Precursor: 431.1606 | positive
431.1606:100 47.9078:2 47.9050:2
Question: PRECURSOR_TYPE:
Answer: [M]+
Question: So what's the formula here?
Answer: C25H23N2O5+
Question: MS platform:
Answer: Orbitrap ID-X
Question: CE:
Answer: 20% (normalized)
